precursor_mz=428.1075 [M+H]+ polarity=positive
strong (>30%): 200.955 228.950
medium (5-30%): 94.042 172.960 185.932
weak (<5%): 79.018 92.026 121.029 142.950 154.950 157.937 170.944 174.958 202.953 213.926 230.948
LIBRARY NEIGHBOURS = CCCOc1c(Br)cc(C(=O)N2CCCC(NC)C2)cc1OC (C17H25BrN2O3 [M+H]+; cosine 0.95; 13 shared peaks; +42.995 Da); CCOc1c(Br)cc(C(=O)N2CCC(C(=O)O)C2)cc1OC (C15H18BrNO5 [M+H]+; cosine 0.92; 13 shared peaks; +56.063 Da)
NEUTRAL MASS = 427.0994
FORMULA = C19H26BrNO5
PRECURSOR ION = C19H27BrNO5+
RDBE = 7
SMILES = CCOC(=O)C1(NC(=O)c2cc(Br)c(OCC)c(OC)c2)CCCCC1
INSTRUMENT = Bruker timsTOF Pro 2
COLLISION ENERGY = 60 eV
CCS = 196.2
